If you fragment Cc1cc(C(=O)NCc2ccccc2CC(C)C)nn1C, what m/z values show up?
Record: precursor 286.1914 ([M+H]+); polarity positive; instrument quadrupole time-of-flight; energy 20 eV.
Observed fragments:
105.0705(100) C8H9+, 119.0859(6) C9H11+, 123.0559(5) C6H7N2O+, 147.1174(27) C11H15+
